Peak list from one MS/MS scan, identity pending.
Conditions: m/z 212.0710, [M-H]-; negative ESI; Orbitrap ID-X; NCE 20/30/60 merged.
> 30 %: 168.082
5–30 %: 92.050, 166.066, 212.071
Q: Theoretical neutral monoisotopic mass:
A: 213.0790
Q: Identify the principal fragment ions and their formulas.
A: 168.082 C12H10N-; 166.066 C12H8N-; 92.050 C6H6N-
Q: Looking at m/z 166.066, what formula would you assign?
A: C12H8N-
Q: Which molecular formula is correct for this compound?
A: C13H11NO2
Q: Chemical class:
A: Benzenoids > Benzene and substituted derivatives > Benzoic acids and derivatives
Q: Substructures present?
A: carboxylic acid, aniline nitrogen, benzene ring
Q: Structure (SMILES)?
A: O=C(O)c1ccccc1Nc1ccccc1
Q: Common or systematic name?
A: N-phenylanthranilic acid
